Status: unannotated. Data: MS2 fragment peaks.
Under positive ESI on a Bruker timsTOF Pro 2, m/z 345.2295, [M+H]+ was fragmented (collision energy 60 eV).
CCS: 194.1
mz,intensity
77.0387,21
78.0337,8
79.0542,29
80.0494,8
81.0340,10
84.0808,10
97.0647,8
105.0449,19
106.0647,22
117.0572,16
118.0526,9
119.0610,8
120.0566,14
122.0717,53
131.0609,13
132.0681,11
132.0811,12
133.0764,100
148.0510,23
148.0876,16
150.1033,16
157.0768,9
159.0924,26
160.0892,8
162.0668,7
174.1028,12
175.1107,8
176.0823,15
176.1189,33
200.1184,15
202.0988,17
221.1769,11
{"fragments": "176.1189 C10H14N3+, 159.0924 C10H11N2+, 133.0764 C8H9N2+, 122.0717 C6H8N3+, 79.0542 C6H7+", "formula": "C19H28N4O2", "rdbe": "8", "groups": "amide; tertiary amine; aniline nitrogen; pyridine; piperidine", "smiles": "CN(C)C1CCN(c2ccc(NC(=O)C3CC4CCC3O4)nc2)CC1"}
